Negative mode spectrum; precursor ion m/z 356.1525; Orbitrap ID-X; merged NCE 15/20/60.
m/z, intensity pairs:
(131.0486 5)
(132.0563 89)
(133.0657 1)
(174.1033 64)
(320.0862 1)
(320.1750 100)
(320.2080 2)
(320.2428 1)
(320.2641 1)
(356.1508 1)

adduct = [M+Cl]-
formula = C20H23N3O
smiles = C=CCc1cccc(CNc2nc3ccccc3n2CCC)c1O
